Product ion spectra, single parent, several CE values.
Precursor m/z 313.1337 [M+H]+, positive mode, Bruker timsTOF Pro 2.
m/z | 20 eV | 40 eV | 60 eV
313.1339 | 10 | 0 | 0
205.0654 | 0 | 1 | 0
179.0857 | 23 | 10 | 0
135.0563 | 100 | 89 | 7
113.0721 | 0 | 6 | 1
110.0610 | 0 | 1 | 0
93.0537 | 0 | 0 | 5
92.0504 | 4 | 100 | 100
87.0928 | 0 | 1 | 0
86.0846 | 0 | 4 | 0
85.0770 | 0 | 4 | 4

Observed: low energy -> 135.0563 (C7H7N2O+) base peak; high energy -> 92.0504 (C6H6N+) base peak.
Q: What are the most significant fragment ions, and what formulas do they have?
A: 179.0857 C6H15N2O2S+, 135.0563 C7H7N2O+, 92.0504 C6H6N+
Q: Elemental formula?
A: C13H20N4O3S
Q: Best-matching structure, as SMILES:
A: CCS(=O)(=O)N1CCN(C(=O)NCc2ccccn2)CC1
